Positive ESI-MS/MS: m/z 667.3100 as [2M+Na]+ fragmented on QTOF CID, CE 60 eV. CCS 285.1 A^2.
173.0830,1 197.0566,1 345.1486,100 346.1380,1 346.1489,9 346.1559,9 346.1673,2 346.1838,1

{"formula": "C16H20F2N4O", "smiles": "Cn1ccc(-c2cc(C(=O)NC3CCC(C(F)F)CC3)n[nH]2)c1", "name": "N-[4-(difluoromethyl)cyclohexyl]-5-(1-methyl-1H-pyrrol-3-yl)-1H-pyrazole-3-carboxamide"}
